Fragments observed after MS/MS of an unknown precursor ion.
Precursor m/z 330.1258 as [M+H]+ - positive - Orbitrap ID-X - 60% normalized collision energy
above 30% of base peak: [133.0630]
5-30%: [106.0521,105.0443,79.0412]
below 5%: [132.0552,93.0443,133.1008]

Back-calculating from [M+H]+, 330.1258 - 1.0073 yields a neutral mass of 329.1185 Da.
28 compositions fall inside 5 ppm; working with C17H19N3O2S (-3.9 ppm; RDBE 10).
Fragment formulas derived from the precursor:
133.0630 C7H7N3+, loss of C10H13O2S
132.0552 C7H6N3+, loss of C10H14O2S
Assign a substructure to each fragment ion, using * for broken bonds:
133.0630 *Nc1ccn2nccc2c1
132.0552 *Nc1ccn2nccc2c1
ID: Cc1cc(C)c(C)c(S(=O)(=O)Nc2ccn3nccc3c2)c1C  FORMULA: C17H19N3O2S
